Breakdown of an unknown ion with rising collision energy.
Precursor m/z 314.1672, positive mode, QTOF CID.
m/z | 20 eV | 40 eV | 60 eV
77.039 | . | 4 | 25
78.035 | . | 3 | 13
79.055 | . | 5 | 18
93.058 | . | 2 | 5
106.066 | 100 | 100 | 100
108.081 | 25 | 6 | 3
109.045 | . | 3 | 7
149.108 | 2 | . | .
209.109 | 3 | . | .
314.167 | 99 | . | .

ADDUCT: [M+H]+
FORMULA: C18H20FN3O
SMILES: c1(C)ncccc1CNC1CCN(Cc2ccc(F)cc2)C1=O
